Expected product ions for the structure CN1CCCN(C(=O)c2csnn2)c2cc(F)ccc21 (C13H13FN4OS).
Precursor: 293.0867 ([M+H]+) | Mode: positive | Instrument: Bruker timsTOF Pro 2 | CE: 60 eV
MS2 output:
83.0295 / 124
84.9746 / 280
110.0406 / 281 = C6H5FN+
134.0415 / 173 = C8H5FN+
135.0483 / 139 = C8H6FN+
136.0514 / 130
137.0517 / 652 = C7H6FN2+
148.0566 / 292 = C9H7FN+
149.0532 / 247
150.0589 / 157 = C8H7FN2+
151.0674 / 1000 = C8H8FN2+
162.0688 / 153
163.0682 / 157 = C9H8FN2+
173.0518 / 131 = C10H6FN2+
174.0586 / 128 = C10H7FN2+
175.0673 / 522 = C10H8FN2+
